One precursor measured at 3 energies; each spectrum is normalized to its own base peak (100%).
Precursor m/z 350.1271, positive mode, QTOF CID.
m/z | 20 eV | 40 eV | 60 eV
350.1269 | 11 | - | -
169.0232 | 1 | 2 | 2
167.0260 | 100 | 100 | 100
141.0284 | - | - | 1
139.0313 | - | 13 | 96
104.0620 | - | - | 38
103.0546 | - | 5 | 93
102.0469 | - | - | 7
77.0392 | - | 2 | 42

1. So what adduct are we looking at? [M+H]+
2. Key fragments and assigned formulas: 167.0260 C9H8ClO+, 139.0313 C8H8Cl+, 104.0620 C8H8+, 103.0546 C8H7+, 77.0392 C6H5+
3. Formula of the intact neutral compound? C17H20ClN3O3
4. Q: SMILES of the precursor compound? Cc1cc(Cl)c(C(=O)NCc2nnc(C3CCCOC3)o2)cc1C
